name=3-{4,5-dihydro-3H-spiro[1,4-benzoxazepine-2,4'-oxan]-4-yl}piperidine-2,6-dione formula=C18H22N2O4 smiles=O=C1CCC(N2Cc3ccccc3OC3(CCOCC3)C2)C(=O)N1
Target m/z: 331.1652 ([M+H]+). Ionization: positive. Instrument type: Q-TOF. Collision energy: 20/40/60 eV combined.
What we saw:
mass,Abund,label
77.0393,71,C6H5+
79.0551,63,C6H7+
84.0450,47,C4H6NO+
97.0655,127,C6H9O+
107.0500,327,C7H7O+
129.0669,34,C5H9N2O2+
152.1074,25,C9H14NO+
197.1291,48,C10H17N2O2+
203.1074,49,C13H15O2+
225.1245,1000,C11H17N2O3+
331.1656,384,C18H23N2O4+
CCS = 175.3
